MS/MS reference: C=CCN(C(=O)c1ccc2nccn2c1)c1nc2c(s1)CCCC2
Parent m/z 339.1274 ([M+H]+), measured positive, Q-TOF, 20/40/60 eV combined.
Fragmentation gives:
# weak (0-5%)
92.037	140.053	145.040	160.052	187.062	205.080	265.109	272.085
# medium (5-30%)
117.045	204.023	270.057	297.081	298.088
# strong (30-100%)
118.053	339.128
Ion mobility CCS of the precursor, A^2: 182.1
